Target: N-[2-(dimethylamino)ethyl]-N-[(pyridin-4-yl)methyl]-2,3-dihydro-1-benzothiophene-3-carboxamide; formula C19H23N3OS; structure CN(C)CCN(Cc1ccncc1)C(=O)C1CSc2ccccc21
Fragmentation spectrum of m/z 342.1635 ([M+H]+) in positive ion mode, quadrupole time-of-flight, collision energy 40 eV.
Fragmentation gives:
major [>30%]: 92.0500 [C6H6N+] 135.0268 [C8H7S+] 163.0872 [C9H11N2O+] | moderate [5-30%]: 91.0548 [C7H7+] 134.0190 [C8H6S+] 135.0925 [C8H11N2+] 161.0063 [C9H5OS+] 204.0484 [C11H10NOS+] 226.0691 297.1058 [C17H17N2OS+] | minor [<5%]: 72.0818 [C4H10N+] 147.0272 [C9H7S+] 172.0764 [C11H10NO+]
CCS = 182.4
